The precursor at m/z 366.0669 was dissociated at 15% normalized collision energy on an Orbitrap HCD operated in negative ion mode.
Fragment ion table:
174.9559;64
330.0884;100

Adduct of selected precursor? [M+Cl]-. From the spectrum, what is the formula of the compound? C18H18ClNO3. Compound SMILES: c1(C(=O)c2ccc(Cl)cc2)ccccc1C(=O)NC(CC)CO.
